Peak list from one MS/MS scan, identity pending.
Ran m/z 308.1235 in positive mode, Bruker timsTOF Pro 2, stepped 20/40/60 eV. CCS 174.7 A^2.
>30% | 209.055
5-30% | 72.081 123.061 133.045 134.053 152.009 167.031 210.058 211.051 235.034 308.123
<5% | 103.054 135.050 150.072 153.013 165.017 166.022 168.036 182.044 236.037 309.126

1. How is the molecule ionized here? [M+H]+
2. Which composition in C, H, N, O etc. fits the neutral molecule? C15H18FN3OS
3. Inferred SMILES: Cc1sc(NC(=O)C(N)C(C)C)nc1-c1ccc(F)cc1
